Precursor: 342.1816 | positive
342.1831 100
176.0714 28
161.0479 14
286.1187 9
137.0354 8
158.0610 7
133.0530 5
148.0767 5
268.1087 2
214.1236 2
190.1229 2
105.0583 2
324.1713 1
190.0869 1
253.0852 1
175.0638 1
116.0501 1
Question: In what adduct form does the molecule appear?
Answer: [M+H]+
Question: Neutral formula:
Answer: C19H23N3O3
Question: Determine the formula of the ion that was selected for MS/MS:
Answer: C19H24N3O3+
Question: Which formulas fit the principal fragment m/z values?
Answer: 286.1187 C15H16N3O3+, 176.0714 C10H10NO2+, 137.0354 C6H5N2O2+
Question: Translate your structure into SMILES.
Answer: COc1cccc2c1N(C(=O)c1ccc(=O)n(C)n1)C(C)(C)CC2C
Question: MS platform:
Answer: Bruker timsTOF Pro 2
Question: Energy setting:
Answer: 20/40/60 eV combined
Question: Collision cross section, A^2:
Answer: 179.0
